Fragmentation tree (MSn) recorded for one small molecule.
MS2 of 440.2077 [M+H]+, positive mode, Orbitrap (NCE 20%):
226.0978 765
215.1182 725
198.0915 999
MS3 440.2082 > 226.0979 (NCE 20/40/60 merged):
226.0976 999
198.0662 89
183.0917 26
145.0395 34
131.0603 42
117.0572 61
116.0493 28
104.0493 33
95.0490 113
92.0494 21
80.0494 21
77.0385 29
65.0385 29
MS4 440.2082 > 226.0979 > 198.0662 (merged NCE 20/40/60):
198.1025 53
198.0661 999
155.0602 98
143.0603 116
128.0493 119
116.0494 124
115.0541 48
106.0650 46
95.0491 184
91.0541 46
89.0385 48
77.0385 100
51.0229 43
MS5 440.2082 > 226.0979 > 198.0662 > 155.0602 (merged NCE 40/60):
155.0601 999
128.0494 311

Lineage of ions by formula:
C26H26N5O2+ -(C13H14N2O)-> C13H12N3O+ -(C2H4)-> C11H8N3O+ -(CHNO)-> C10H7N2+
Which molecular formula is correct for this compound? C26H25N5O2. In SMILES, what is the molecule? c1cccc(-n2nc(C3CC3)cc2NC(=O)NC(Cn2ccccc2=O)c2ccccc2)c1. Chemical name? 3-(3-cyclopropyl-1-phenyl-1H-pyrazol-5-yl)-1-[2-(2-oxo-1,2-dihydropyridin-1-yl)-1-phenylethyl]urea.
